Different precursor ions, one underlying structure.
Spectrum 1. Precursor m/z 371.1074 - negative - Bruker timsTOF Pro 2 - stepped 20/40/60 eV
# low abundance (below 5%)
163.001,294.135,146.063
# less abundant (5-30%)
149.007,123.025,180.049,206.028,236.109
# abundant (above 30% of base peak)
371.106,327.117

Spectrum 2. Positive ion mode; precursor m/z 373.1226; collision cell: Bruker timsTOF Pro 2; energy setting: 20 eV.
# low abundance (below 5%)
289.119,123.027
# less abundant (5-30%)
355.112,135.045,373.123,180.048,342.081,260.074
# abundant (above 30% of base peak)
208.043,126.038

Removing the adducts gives 372.1147 from 371.1074 as [M-H]-, 372.1153 from 373.1226 as [M+H]+.
1. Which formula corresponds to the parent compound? C19H20N2O4S
2. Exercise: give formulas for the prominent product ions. from the [M-H]- precursor, 327.117 C18H19N2O2S-; 206.028 C10H8NO2S-; 180.049 C9H10NOS-; 149.007 C8H5OS-; 146.063 C9H8NO-
3. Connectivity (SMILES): CN(Cc1ccc(C(=O)O)cc1)C(=O)C1CC(=O)N(C)C1c1cccs1
